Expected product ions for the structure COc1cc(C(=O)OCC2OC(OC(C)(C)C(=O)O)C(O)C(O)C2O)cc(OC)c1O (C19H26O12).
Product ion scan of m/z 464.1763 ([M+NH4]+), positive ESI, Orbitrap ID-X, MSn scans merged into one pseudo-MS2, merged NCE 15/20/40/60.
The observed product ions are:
65.0386 20 C5H5+
82.0413 10 C5H6O+
85.0284 9 C4H5O2+
140.0468 17 C7H8O3+
153.0546 17 C8H9O3+
181.0497 100 C9H9O4+
199.0603 12 C9H11O5+
343.1026 24 C15H19O9+
